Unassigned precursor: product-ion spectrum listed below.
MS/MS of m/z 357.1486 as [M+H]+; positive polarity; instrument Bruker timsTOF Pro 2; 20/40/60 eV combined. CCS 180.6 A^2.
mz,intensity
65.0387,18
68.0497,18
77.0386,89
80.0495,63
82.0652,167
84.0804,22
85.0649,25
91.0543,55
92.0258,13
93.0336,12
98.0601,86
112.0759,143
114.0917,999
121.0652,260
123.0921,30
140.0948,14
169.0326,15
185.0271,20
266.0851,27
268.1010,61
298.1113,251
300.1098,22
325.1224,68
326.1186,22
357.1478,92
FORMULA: C16H24N2O5S
GROUPS: amide, methoxy, sulfonamide, benzene ring, pyrrolidine
SMILES: CCOc1cccc(S(=O)(=O)N2CCCC2(COC)C(=O)NC)c1
NAME: 1-(3-ethoxybenzenesulfonyl)-2-(methoxymethyl)-N-methylpyrrolidine-2-carboxamide
